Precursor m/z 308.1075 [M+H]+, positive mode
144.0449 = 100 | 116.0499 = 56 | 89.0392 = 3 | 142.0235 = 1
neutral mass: 307.0991
candidate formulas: C22H13NO (+1.7 ppm), C14H17N3O3S (+3.8 ppm), C11H21N3O3S2 (-7.2 ppm); 49 CHNOPSFCl formulas within 10 ppm
formula: C14H17N3O3S
fragments: 144.0449 C9H6NO+; 116.0499 C8H6N+
smiles: C1CN(C(=O)c2cccc3cc[nH]c23)CC1CS(N)(=O)=O
instrument: Bruker timsTOF Pro 2
collision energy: 40 eV
ccs: 164.9
